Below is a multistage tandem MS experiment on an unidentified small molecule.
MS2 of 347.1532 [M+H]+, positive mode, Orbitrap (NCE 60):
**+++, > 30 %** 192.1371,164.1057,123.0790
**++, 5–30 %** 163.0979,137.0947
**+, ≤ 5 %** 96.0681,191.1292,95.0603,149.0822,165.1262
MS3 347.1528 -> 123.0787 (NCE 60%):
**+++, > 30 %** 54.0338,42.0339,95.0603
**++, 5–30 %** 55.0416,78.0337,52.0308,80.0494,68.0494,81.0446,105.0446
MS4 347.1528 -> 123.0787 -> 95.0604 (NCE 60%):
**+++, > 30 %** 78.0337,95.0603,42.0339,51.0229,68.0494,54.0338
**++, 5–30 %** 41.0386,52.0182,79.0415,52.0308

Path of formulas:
C17H23N4O2S+ -(C11H14NO2S)-> C6H9N3+ -(CH2N)-> C5H7N2+
FORMULA	C17H22N4O2S
SMILES	Cc1ccc(S(=O)(=O)Nc2c(C)nc(N3CCCC3)nc2C)cc1
